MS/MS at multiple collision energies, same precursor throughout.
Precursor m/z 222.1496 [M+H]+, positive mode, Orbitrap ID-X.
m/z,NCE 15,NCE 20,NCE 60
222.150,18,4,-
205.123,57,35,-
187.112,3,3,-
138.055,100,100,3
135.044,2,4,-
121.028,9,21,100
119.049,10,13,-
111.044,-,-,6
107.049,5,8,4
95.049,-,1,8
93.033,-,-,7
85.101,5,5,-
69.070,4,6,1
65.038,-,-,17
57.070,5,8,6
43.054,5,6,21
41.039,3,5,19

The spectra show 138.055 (C7H8NO2+) as the strongest signal at low energy, with 121.028 (C7H5O2+) taking its place at high energy.
Formula: C13H19NO2
Name: exalamide
Smiles: O(CCCCCC)c1ccccc1C(N)=O
